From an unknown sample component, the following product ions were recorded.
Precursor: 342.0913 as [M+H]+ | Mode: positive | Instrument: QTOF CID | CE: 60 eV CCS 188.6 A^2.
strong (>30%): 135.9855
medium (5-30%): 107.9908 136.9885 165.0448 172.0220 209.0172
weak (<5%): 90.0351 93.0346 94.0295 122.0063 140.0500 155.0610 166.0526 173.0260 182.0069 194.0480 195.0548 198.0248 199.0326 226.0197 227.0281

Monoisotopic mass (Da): 341.0834. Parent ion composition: C17H16N3O3S+. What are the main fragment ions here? 209.0172 C12H5N2S+, 198.0248 C11H6N2S+, 195.0548 C12H7N2O+, 172.0220 C10H6NS+, 165.0448 C11H5N2+, 155.0610 C10H7N2+, 135.9855 C6H2NOS+, 107.9908 C5H2NS+. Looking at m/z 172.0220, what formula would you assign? C10H6NS+. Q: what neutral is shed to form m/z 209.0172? C5H11NO3. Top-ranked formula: C17H15N3O3S. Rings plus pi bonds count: 12. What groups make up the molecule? amide, nitrile, benzene ring, morpholine, thiophene. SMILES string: C(#N)c1ccc(C(=O)Nc2cccc(C(=O)N3CCOCC3)c2)s1.
